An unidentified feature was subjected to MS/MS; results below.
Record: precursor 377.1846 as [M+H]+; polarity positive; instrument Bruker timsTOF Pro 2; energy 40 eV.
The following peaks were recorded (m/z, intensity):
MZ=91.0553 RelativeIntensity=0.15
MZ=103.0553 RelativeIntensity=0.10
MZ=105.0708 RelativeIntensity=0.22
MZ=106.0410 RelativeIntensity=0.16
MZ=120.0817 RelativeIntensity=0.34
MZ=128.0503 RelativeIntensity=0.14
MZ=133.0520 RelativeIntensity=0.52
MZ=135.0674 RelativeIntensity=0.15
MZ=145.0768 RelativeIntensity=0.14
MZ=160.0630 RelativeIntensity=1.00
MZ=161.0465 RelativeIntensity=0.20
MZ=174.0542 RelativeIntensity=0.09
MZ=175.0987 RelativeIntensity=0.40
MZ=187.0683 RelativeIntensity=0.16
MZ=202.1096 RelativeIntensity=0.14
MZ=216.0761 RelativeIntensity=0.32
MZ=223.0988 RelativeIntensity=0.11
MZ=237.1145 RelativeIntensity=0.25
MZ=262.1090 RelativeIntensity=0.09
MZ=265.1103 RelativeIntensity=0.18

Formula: C19H20N8O
Smiles: CC(C)n1ncc2cc(NC(=O)C(Cc3ccccc3)n3cnnn3)cnc21
